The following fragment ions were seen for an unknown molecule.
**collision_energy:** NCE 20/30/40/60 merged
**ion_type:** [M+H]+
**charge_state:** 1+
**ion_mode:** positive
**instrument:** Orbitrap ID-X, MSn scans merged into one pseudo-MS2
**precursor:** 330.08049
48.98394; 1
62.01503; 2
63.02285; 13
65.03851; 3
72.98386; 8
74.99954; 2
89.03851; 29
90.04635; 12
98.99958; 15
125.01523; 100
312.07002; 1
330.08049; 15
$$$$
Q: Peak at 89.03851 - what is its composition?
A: C7H5+
Q: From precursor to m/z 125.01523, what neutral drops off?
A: C10H8FN3O
Q: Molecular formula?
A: C17H13ClFN3O
Q: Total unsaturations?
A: 12
Q: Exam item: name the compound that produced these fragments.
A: N-[1-(4-chlorobenzyl)-1H-pyrazol-3-yl]-3-fluorobenzamide
Q: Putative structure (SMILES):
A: O=C(Nc1ccn(Cc2ccc(Cl)cc2)n1)c1cccc(F)c1
